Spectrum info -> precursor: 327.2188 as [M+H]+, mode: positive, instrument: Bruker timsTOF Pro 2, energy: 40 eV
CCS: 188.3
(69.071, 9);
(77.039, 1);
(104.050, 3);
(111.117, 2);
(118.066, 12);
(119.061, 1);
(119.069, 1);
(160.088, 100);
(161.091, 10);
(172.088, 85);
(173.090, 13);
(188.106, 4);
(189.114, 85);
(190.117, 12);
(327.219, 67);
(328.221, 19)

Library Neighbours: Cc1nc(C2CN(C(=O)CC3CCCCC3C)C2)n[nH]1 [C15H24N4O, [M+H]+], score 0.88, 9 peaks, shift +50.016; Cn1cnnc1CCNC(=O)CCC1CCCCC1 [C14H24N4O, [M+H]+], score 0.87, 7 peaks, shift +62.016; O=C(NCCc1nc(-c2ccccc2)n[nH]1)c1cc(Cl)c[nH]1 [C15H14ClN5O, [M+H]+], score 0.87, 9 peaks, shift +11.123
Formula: C19H26N4O
Fragments: 189.114 C10H13N4+, 172.088 C10H10N3+, 160.088 C9H10N3+, 69.071 C5H9+
Smiles: Cn1c(CNC(=O)C2CCCCCCC2)nnc1-c1ccccc1
